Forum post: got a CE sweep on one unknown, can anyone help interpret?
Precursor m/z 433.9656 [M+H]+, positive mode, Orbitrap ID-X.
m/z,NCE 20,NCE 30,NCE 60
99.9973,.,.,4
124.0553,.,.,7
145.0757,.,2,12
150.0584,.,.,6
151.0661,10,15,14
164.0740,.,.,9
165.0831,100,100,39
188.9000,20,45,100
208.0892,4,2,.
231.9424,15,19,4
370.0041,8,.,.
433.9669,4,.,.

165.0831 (C9H10FN2+) rules the low-energy spectrum, and 188.9000 (C5H2BrOS+) rules the high-energy one.
Fragments	231.9424 C7H7BrNOS+; 188.9000 C5H2BrOS+; 165.0831 C9H10FN2+; 151.0661 C8H8FN2+; 145.0757 C9H9N2+
Formula	C14H13BrFN3O3S2
Smiles	CN1c2ccc(F)cc2N(CCNC(=O)c2cc(Br)cs2)S1(=O)=O
